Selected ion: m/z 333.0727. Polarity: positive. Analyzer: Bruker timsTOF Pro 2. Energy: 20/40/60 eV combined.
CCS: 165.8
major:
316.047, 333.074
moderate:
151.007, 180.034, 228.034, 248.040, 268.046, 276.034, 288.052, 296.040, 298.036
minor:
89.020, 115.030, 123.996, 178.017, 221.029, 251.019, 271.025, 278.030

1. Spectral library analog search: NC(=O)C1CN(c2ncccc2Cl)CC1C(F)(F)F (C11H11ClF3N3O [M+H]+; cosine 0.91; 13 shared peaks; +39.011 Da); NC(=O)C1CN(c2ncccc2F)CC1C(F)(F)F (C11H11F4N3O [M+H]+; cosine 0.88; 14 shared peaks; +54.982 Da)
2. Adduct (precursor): [M+H]+
3. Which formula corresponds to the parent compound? C13H12ClF3N4O
4. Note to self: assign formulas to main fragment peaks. 316.047 C13H10ClF3N3O+, 298.036 C13H8ClF3N3+, 296.040 C13H9ClF2N3O+
5. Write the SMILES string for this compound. Cc1c(Cl)cnc(N2CC(C(N)=O)C(C(F)(F)F)C2)c1C#N
